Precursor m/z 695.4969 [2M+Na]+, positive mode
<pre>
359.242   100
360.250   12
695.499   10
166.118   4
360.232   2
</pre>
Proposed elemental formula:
C18H32N4O2
Exercise: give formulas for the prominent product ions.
359.242 C18H32N4NaO2+
RDBE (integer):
5
Any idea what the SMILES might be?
OC1CCCCC1CN(C)C(=O)Nc1cnn(CC(C)C)c1CC
Which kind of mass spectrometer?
Bruker timsTOF Pro 2
Collision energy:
stepped 20/40/60 eV
Collision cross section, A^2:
270.3
